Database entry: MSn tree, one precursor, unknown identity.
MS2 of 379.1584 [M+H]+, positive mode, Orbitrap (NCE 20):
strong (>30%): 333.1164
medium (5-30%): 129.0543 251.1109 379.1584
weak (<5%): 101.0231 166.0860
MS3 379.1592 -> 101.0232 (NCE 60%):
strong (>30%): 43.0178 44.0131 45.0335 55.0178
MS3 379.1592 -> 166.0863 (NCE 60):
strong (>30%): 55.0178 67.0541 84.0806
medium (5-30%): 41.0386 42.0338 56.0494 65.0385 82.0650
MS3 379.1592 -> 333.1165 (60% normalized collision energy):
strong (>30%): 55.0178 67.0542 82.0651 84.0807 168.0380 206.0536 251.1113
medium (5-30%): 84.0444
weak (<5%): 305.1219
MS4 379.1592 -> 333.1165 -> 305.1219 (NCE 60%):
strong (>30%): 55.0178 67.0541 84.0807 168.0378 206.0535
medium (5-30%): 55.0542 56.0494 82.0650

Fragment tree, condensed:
C15H22F3N4O4+ -(C11H17F3N4O)-> C4H5O3+
C15H22F3N4O4+ -(C6H10F3N3O2)-> C9H12NO2+
C15H22F3N4O4+ -(C2H6O)-> C13H16F3N4O3+ -(CO)-> C12H16F3N4O2+
1. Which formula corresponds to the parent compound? C15H21F3N4O4
2. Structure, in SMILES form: CCOC(=O)CCC(=O)N1CCC(n2nc(C(F)(F)F)n(C)c2=O)CC1
